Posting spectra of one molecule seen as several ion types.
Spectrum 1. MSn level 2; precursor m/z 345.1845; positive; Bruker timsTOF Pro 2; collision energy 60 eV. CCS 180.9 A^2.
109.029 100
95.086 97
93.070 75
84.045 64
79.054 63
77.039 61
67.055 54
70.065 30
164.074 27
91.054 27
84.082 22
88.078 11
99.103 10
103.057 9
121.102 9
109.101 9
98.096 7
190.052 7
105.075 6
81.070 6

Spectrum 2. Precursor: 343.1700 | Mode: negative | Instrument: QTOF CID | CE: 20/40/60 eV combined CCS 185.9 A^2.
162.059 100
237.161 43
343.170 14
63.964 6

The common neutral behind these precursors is 344.1772 from 345.1845 as [M+H]+, 344.1773 from 343.1700 as [M-H]-.
- What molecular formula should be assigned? C16H28N2O4S
- Which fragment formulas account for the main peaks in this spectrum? from the [M+H]+ precursor, 109.029 C6H5O2+; 95.086 C7H11+; 93.070 C7H9+; 84.045 C4H6NO+; 79.054 C6H7+
- What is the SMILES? CC1CN(C(=O)NC2CCOC3(CCCC3)C2)CC(C)S1(=O)=O
